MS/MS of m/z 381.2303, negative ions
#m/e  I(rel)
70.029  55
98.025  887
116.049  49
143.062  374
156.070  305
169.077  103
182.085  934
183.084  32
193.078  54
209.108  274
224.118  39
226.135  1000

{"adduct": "[M-H]-", "formula": "C22H30N4O2", "groups": "amide, benzene ring, piperidine, imidazole", "smiles": "N1(C(=O)CCC(=O)N(CC)CC)CCCCC1c1nc(-c2ccccc2)c[nH]1", "name": "N,N-diethyl-4-oxo-4-[2-(4-phenyl-1H-imidazol-2-yl)piperidin-1-yl]butanamide", "instrument": "Bruker timsTOF Pro 2", "collision_energy": "60 eV", "ccs": "196.1"}
